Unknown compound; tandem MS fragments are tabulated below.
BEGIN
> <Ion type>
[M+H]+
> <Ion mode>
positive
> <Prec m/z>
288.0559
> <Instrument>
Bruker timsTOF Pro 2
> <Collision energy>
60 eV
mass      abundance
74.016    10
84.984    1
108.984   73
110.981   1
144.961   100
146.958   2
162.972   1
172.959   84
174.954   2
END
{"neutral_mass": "287.0480", "precursor_ion": "C13H16Cl2NO2+", "fragments": "144.961 C6H3Cl2+; 108.984 C6H2Cl+; 74.016 C6H2+", "formula": "C13H15Cl2NO2", "rdbe": "6", "groups": "amide, benzene ring, aryl chloride", "smiles": "CC(NC(=O)c1c(Cl)cccc1Cl)C1CCOC1"}
